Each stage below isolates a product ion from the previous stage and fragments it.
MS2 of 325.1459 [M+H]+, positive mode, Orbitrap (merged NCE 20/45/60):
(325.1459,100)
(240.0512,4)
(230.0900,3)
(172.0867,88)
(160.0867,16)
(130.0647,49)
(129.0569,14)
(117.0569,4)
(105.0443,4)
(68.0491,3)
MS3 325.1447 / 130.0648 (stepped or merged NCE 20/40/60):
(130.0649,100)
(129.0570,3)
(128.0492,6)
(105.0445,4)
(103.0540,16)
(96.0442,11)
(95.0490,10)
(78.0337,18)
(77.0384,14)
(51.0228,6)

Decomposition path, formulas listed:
C18H18FN4O+, minus C9H10FN3O gives C9H8N+
FORMULA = C18H17FN4O
SMILES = Cn1nc(-c2ccccn2)cc1CNC(=O)Cc1ccc(F)cc1
